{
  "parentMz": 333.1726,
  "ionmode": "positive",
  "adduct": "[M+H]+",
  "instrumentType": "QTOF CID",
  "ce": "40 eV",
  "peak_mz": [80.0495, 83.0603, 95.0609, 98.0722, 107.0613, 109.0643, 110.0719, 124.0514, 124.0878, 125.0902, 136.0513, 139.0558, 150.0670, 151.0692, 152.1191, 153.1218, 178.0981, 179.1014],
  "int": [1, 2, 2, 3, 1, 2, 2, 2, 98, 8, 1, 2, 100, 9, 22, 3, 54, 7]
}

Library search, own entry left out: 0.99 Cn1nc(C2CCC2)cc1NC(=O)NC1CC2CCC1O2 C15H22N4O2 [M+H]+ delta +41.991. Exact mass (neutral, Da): 332.1649. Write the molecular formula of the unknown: C17H21FN4O2. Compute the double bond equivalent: 9. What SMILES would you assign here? COc1cc(F)cc(CNC(=O)Nc2cc(C3CCC3)nn2C)c1.
